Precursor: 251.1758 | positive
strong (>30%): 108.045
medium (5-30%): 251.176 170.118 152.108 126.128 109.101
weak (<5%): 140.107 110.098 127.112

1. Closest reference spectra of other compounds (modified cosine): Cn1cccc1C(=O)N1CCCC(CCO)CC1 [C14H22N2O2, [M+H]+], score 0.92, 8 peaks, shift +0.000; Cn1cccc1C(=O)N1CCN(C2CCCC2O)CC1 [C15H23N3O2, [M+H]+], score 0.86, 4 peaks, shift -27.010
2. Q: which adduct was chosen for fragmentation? [M+H]+
3. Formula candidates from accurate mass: C7H22N8S (-1.2 ppm), C14H22N2O2 (+1.6 ppm), C11H23FN2O3 (-3.0 ppm), C12H27O3P (-5.0 ppm), C7H19FN8O (+7.7 ppm); 7 CHNOPSFCl formulas within 10 ppm
4. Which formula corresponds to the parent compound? C14H22N2O2
5. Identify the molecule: 2-[1-(1-methyl-1H-pyrrole-2-carbonyl)piperidin-4-yl]propan-1-ol
6. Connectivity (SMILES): CC(CO)C1CCN(C(=O)c2cccn2C)CC1
7. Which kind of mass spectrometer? Bruker timsTOF Pro 2
8. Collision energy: 20 eV
9. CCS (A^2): 159.9
